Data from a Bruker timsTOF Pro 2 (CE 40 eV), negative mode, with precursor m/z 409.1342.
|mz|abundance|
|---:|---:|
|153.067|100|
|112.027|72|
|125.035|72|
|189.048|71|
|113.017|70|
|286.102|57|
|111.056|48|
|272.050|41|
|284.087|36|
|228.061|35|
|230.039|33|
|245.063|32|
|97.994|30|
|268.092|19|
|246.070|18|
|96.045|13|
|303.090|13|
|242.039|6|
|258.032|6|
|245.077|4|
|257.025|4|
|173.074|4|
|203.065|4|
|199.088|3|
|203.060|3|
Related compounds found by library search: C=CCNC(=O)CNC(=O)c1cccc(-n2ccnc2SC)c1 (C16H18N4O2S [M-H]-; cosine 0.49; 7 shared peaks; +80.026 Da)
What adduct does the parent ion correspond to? [M+HCOO]-
Neutral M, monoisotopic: 364.1369
Best-fit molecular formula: C17H21FN4O2S
Major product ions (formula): 286.102 C15H16N3OS-; 272.050 C13H10N3O2S-; 189.048 C10H9N2S-; 153.067 C7H9N2O2-; 125.035 C5H5N2O2-; 113.017 C4H5N2S-; 112.027 C4H4N2O2-; 111.056 C5H7N2O-
Structure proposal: c1cnc(SC)n1-c1cccc(C(=O)N(CCCF)CC(=O)NC)c1
